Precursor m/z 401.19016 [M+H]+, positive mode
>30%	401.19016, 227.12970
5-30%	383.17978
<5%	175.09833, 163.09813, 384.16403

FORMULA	C20H22F2N6O
NEUTRAL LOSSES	H2O (water) to 383.17978
RDBE	12
GROUPS	amide; primary amine; benzene ring; pyrrolidine; pyrimidine; aryl fluoride
SMILES	c12ncnc(N3CCC(N)(CNC(=O)c4ccc(F)cc4F)C3)c1c(CC)c[nH]2
INSTRUMENT	Orbitrap ID-X
COLLISION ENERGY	NCE 20%
